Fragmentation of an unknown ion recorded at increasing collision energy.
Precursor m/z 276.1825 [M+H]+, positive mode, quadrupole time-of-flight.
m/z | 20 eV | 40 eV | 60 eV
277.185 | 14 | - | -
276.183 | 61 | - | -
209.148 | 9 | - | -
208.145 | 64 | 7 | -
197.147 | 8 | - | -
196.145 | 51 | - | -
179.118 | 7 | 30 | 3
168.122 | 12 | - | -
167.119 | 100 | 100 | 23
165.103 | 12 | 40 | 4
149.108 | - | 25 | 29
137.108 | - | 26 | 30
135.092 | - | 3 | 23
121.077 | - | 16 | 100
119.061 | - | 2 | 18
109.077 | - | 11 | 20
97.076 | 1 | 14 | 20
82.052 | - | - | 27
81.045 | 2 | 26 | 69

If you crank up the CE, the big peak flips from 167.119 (C9H15N2O+) to 121.077 (C7H9N2+).
Q: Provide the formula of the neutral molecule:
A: C14H21N5O
Q: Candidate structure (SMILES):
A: CCn1ccnc1C1OCCC1CNCc1ncc[nH]1
